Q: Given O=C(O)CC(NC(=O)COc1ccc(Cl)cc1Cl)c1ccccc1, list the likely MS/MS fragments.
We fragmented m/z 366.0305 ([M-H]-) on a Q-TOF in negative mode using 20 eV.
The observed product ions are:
TALL [>30%]: 160.9562; 217.9775; 366.0301 | MEDIUM [5-30%]: 159.9723 | SHORT [<5%]: 147.0450; 164.0712; 182.0011
Ion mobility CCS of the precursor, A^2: 185.2
